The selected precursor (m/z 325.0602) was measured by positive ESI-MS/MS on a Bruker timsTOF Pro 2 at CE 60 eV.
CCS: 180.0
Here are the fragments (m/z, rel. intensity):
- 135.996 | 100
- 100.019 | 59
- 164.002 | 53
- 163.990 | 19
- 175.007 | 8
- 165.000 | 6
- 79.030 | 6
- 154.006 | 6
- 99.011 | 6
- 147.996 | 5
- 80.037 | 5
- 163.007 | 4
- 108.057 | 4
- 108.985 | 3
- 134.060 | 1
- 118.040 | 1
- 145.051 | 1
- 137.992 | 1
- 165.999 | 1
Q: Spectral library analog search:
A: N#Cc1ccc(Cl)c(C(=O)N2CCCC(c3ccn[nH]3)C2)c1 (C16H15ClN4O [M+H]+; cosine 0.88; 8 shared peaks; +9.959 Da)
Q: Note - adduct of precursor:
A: [M+H]+
Q: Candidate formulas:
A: C15H9ClN6O (+0.9 ppm), C20H8N2O3 (-1.8 ppm), C13H13N2O6P (+5.6 ppm); 100 CHNOPSFCl formulas within 10 ppm
Q: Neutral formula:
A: C15H9ClN6O
Q: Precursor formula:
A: C15H10ClN6O+
Q: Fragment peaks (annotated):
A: 163.990 C8H3ClNO+, 135.996 C7H3ClN+, 100.019 C7H2N+
Q: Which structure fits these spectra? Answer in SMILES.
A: C(#N)c1ccc(C(=O)Nc2cnn(-c3ncccn3)c2)cc1Cl
